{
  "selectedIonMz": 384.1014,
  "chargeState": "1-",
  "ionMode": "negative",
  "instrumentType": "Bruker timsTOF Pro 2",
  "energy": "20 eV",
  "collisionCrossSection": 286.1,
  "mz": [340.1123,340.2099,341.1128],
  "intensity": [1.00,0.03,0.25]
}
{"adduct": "[M-H]-", "neutral_mass": "385.1096", "formula": "C19H19N3O4S", "neutral_losses": "CO2 (carbon dioxide) to 340.1123", "smiles": "Cc1c(C(=O)Nc2ccc3sc(C(=O)O)cc3c2)cnn1C1CCOCC1"}
